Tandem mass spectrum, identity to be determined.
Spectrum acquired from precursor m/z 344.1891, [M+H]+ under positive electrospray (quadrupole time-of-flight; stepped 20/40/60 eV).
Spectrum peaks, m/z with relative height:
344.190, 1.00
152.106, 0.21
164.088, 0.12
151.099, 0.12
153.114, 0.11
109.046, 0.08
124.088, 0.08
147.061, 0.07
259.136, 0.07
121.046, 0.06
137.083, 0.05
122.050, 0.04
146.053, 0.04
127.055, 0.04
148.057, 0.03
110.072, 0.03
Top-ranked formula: C18H22FN5O
Suggested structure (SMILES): CCc1nnc2n1CCN(C(C(=O)NC1CC1)c1ccc(F)cc1)C2
